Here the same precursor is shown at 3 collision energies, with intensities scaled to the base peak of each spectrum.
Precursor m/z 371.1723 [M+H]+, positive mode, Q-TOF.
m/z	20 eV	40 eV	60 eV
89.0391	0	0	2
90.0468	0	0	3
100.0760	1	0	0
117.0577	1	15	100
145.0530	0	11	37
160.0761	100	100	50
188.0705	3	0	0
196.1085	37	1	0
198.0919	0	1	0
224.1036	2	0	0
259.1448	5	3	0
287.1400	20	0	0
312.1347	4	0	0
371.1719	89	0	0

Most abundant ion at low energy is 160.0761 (C10H10NO+); at high energy it is 117.0577 (C8H7N+).
Q: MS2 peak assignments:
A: 287.1400 C16H19N2O3+, 196.1085 C9H14N3O2+, 160.0761 C10H10NO+, 117.0577 C8H7N+
Q: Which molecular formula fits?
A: C19H22N4O4
Q: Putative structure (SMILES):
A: n1(CC(=O)N2CC(OC)CC2c2nnc(C)o2)ccc2cc(OC)ccc21
